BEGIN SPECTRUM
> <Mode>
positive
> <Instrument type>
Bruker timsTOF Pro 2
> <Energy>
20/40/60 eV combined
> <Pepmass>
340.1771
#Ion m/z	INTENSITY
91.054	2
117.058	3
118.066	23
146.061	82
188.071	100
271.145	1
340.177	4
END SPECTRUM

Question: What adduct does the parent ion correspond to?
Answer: [M+H]+
Question: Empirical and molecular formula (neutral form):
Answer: C18H21N5O2
Question: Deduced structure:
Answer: CC(=O)N1CCc2cc(C(=O)N3CCCC(n4cncn4)C3)ccc21
